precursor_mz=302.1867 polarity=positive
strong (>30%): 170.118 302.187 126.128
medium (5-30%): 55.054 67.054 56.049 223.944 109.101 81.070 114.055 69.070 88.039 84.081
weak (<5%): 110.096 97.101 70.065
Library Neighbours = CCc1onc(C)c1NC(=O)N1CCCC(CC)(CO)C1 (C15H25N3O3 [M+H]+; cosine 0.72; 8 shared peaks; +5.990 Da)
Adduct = [M+H]+
Formula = C17H23N3O2
Fragments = 126.128 C8H16N+; 109.101 C8H13+; 67.054 C5H7+; 56.049 C3H6N+; 55.054 C4H7+
Diagnostic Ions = 84.081 = tetrahydropyridinium (piperidine type)
Groups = alcohol, benzene ring, piperidine
Smiles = CCC1(CO)CCN(c2nc(-c3ccc(C)cc3)no2)CC1
Instrument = Orbitrap ID-X
Collision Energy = stepped or merged NCE 15/20/60
